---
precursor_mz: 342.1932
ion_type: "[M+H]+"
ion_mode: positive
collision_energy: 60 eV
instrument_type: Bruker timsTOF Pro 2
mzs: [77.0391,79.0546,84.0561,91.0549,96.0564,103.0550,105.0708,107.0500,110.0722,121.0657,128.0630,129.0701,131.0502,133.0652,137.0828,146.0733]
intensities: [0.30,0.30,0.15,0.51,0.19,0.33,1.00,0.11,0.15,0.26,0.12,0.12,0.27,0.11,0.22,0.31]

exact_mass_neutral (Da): 341.1852
Calculated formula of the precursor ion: C18H24N5O2+
Dominant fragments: 137.0828 C6H9N4+, 131.0502 C9H7O+, 121.0657 C8H9O+, 105.0708 C8H9+, 103.0550 C8H7+, 91.0549 C7H7+, 79.0546 C6H7+, 77.0391 C6H5+
Fragment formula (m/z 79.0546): C6H7+
Which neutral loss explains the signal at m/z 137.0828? C12H15NO2
Anything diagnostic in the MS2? 77.0391 = phenyl
What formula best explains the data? C18H23N5O2
Unsaturation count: 10
Functional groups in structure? amide, methoxy, secondary amine, benzene ring
Structure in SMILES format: COc1ccccc1C1(CNC(=O)C2Cn3c(C)nnc3CN2)CC1
